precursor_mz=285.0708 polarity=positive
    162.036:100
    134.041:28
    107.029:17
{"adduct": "[M+H]+", "formula": "C12H13FN2O3S", "precursor_ion": "C12H14FN2O3S+", "fragments": "162.036 C9H5FNO+; 134.041 C8H5FN+", "groups": "amide, sulfone, benzene ring, indole, aryl fluoride", "smiles": "CS(=O)(=O)CCNC(=O)c1c[nH]c2ccc(F)cc12", "instrument": "Bruker timsTOF Pro 2", "collision_energy": "20/40/60 eV combined", "ccs": "160.3"}
